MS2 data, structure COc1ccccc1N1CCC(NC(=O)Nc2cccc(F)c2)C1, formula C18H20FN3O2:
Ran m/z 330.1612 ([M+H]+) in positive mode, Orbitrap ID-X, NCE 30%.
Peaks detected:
**MAJOR (> 30 %)** 176.1072 [C11H14NO+]; 193.1336 [C11H17N2O+]
**MODERATE (5–30 %)** 207.0931 [C11H12FN2O+]; 219.1132 [C12H15N2O2+]
**MINOR (≤ 5 %)** 136.0758 [C8H10NO+]; 177.1024 [C10H13N2O+]; 330.1617 [C18H21FN3O2+]
